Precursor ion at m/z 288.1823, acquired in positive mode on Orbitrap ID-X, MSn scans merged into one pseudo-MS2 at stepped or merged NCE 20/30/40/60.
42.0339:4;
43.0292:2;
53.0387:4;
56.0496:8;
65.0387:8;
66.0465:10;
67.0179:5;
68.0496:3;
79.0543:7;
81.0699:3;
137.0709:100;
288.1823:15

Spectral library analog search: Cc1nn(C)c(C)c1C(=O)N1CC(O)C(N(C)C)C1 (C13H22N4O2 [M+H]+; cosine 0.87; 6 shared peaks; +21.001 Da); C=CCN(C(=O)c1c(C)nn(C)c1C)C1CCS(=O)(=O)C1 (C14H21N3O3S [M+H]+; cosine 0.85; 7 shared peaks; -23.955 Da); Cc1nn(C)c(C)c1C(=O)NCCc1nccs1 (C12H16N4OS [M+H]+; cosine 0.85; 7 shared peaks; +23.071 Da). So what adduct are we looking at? [M+H]+. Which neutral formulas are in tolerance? C15H21N5O (+1.4 ppm), C15H29NS2 (+3.1 ppm), C14H26ClN3O (-4.9 ppm); 6 CHNOPSFCl formulas within 5 ppm. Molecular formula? C15H21N5O. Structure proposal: n1c(C)c(C(=O)NCc2cccc(N(C)C)n2)c(C)n1C.
